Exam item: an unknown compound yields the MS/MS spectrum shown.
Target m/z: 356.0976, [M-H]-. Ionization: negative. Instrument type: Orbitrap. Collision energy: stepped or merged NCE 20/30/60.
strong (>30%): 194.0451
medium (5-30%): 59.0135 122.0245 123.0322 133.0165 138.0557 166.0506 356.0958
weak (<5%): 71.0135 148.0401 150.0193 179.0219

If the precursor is [M-H]-, then M = 356.0976 + 1.0073 = 357.1049 Da.
Candidate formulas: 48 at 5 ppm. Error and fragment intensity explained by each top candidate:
C15H19NO9 -3.1 ppm, 100%
C11H15F4N5O4 -3.2 ppm, 100%
C19H19NO4S +3.9 ppm, 100%
C10H16N9O4P -3.9 ppm, 100%
Candidate C15H19NO9 preferred (-3.1 ppm, RDBE 7); candidates such as C11H15F4N5O4 achieve the same coverage only with more heteroatom kinds.
Breaking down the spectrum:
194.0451 C9H8NO4-, loss of an anhydrohexose (C6H10O5)
179.0219 C8H5NO4-, loss of C7H13O5
166.0506 C8H8NO3-, loss of C7H10O6
148.0401 C8H6NO2-, loss of C7H12O7
138.0557 C7H8NO2-, loss of C8H10O7
133.0165 C7H3NO2-, loss of C8H15O7
123.0322 C6H5NO2-, loss of C9H13O7
122.0245 C6H4NO2-, loss of C9H14O7
59.0135 C2H3O2-, loss of C13H15NO7; acetate or sugar cross-ring ion
Each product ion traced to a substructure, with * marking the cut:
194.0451 *OC1Oc2cc(OC)ccc2NC1=O
179.0219 *Oc1ccc2c(c1)OC(O*)C(=O)N2
166.0506 *Oc1cc(OC)ccc1NC(*)=O
138.0557 *Nc1ccc(OC)cc1O*
Molecule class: Organic oxygen compounds > Organooxygen compounds > Carbohydrates and carbohydrate conjugates
Assigned: (2S,3R,4S,5S,6R)-2-[[(2R)-3-hydroxy-7-methoxy-2H-1,4-benzoxazin-2-yl]oxy]-6-(hydroxymethyl)oxane-3,4,5-triol / C15H19NO9 / COc1ccc2c(c1)OC(OC1OC(CO)C(O)C(O)C1O)C(=O)N2
